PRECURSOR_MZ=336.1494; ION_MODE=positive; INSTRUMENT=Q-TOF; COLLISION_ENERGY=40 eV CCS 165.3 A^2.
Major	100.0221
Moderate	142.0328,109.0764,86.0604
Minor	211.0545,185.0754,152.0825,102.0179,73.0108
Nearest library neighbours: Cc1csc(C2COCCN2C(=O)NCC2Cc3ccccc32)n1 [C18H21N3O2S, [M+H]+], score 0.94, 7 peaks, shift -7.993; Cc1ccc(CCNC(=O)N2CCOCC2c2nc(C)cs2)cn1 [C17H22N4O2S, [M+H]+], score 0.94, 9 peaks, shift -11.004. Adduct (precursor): [M+H]+. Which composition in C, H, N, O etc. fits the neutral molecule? C15H21N5O2S. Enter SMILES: C1(c2nc(C)cs2)COCCN1C(=O)NCCc1ccnn1C.
